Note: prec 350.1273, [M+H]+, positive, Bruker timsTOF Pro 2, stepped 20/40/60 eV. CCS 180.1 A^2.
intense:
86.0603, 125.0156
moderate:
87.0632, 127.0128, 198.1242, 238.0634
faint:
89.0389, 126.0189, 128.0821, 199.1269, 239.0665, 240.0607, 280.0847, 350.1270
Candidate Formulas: C17H20ClN3O3 (+2.0 ppm), C13H24N3O4PS (-7.1 ppm), C14H24ClN3O3S (-7.6 ppm); 81 CHNOPSFCl formulas within 10 ppm
Formula: C17H20ClN3O3
Fragments: 198.1242 C9H16N3O2+, 125.0156 C7H6Cl+, 86.0603 C4H8NO+
Diagnostic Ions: 125.0156 = chlorobenzyl
Smiles: CC(C)c1nc(C2COCCN2C(=O)Cc2cccc(Cl)c2)no1
Name: 2-(3-chlorophenyl)-1-{3-[5-(propan-2-yl)-1,2,4-oxadiazol-3-yl]morpholin-4-yl}ethan-1-one
